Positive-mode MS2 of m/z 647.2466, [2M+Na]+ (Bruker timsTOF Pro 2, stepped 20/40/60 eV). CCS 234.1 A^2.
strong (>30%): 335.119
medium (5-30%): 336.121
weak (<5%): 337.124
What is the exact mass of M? 312.1285. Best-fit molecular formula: C15H18F2N2O3.
